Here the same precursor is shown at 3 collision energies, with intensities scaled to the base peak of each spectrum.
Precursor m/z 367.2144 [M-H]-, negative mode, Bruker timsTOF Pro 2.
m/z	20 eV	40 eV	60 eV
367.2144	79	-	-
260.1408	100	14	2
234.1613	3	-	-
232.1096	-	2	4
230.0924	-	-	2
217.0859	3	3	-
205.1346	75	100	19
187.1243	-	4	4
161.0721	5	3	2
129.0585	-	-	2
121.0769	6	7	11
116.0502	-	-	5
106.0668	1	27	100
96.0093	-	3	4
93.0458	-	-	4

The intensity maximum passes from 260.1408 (C14H18N3O2-) at low energy to 106.0668 (C7H8N-) at high energy.
Assign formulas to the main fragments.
260.1408 C14H18N3O2-; 205.1346 C12H17N2O-; 121.0769 C7H9N2-; 106.0668 C7H8N-
What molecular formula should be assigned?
C21H28N4O2
Report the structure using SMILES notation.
c1cccc(C)c1NC(=O)CN(CCC)C(=O)Cn1cnc2c1CCCC2
Which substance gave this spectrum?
N-(2-methylphenyl)-2-[N-propyl-2-(4,5,6,7-tetrahydro-1H-1,3-benzodiazol-1-yl)acetamido]acetamide
